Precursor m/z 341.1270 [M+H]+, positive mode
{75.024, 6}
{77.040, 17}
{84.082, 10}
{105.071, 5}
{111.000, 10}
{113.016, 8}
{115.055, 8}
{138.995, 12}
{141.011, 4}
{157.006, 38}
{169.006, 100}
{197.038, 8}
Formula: C16H21ClN2O4
Smiles: O=C(NCc1cc(Cl)c2c(c1)OCCCO2)N1CCC(O)CC1
Name: N-[(9-chloro-3,4-dihydro-2H-1,5-benzodioxepin-7-yl)methyl]-4-hydroxypiperidine-1-carboxamide
Instrument: Bruker timsTOF Pro 2
Collision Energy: 60 eV
Ccs: 184.0
